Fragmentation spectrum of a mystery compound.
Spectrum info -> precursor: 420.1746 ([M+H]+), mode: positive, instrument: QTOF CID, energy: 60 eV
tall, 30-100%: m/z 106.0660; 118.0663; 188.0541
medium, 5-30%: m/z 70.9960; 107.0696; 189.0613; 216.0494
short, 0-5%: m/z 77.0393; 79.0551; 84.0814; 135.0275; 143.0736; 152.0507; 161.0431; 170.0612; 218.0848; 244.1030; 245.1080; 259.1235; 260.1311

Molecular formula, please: C24H25N3O2S. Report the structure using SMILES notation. Cc1cccc(-c2nc(CC(=O)Nc3cccc(CN4CCCCC4=O)c3)cs2)c1.
